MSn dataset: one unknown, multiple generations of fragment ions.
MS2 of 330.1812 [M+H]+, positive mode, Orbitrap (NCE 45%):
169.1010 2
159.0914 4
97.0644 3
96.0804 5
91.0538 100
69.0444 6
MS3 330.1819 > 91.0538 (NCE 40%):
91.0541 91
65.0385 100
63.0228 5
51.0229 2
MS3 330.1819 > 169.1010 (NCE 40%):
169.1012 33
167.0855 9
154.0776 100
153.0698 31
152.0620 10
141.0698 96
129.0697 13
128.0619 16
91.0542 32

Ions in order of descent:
C18H24N3O3+ -(C11H17N3O3)-> C7H7+
Provide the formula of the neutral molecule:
C18H23N3O3
Canonical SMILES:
O=C(COCc1ccccc1)NC1CC(Cn2ccnc2)CC1O
